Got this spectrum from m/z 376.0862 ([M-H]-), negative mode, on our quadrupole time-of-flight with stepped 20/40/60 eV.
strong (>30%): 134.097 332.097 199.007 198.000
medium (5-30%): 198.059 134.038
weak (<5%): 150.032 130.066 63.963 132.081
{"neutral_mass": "377.0933", "precursor_ion": "C18H18NO6S-", "neutral_losses": "CO2 (carbon dioxide) to 332.097", "formula": "C18H19NO6S", "rdbe": "10", "groups": "carboxylic acid; aniline nitrogen; sulfonamide; benzene ring", "smiles": "Cc1ccc(N(C)S(=O)(=O)c2cc3c(c(C(=O)O)c2)OCCO3)c(C)c1"}
